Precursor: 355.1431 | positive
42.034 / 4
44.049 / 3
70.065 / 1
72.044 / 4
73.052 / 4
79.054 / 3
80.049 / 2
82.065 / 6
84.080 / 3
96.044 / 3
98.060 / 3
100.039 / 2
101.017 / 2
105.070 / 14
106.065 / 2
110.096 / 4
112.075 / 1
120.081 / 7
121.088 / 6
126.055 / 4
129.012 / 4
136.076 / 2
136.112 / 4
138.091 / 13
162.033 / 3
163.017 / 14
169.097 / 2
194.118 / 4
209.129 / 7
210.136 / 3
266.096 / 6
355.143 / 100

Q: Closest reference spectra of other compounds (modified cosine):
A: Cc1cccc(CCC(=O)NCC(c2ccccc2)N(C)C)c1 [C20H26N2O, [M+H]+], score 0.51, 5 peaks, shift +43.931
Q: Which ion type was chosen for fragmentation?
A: [M+H]+
Q: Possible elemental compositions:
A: C15H22N4O4S (-1.0 ppm), C13H16F2N8O2 (-1.7 ppm), C16H28Cl2O4 (-1.8 ppm), C21H17F3N2 (+4.1 ppm), C17H23ClF4O (-4.3 ppm); 37 CHNOPSFCl formulas within 5 ppm
Q: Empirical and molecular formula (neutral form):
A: C15H22N4O4S
Q: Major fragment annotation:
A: 209.129 C11H17N2O2+, 138.091 C8H12NO+, 105.070 C8H9+
Q: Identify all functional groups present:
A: lactam, sulfonamide, piperidine, morpholine, pyrrolidine, imidazole
Q: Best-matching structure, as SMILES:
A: CN1CC2(CC3CCC(C2)N3S(=O)(=O)c2cn(C)cn2)OCC1=O
Q: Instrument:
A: Orbitrap ID-X
Q: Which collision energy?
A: merged NCE 20/45/60
